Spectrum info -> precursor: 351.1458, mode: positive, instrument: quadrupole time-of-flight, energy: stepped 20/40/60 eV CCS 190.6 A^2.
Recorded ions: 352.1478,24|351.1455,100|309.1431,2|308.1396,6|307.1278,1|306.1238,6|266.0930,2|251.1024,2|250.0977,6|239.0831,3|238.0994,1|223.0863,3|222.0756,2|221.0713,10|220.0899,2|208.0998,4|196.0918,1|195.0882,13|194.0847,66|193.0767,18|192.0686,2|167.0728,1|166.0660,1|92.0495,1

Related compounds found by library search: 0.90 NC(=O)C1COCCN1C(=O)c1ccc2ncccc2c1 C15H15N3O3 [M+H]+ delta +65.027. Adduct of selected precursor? [M+H]+. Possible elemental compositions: C16H27FO3S2 (-0.1 ppm), C19H18N4O3 (+1.8 ppm), C17H28Cl2O3 (-8.6 ppm), C15H14N10O (+9.5 ppm); 75 CHNOPSFCl formulas within 10 ppm. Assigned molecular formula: C19H18N4O3. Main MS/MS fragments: 221.0713 C14H9N2O+, 194.0847 C13H10N2+, 193.0767 C13H9N2+. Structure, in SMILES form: NC(=O)C1COCCN1C(=O)c1ccc(-n2cnc3ccccc32)cc1.
